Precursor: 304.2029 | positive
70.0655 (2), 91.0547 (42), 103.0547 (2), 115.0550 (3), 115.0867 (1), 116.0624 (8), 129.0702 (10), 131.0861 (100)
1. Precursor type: [M+H]+
2. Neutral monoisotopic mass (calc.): 303.1947
3. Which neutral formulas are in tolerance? C14H26FN3O3 (-0.6 ppm), C15H30NO3P (-2.3 ppm), C17H25N3O2 (+3.1 ppm); 11 CHNOPSFCl formulas within 10 ppm
4. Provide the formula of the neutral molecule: C17H25N3O2
5. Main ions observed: 131.0861 C10H11+; 129.0702 C10H9+; 91.0547 C7H7+
6. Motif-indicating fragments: 91.0547 = benzyl/tropylium
7. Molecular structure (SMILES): CC(C)(CC(N)=O)NCC(=O)NC(c1ccccc1)C1CC1
8. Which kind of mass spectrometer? Bruker timsTOF Pro 2
9. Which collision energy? 40 eV
10. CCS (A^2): 179.4
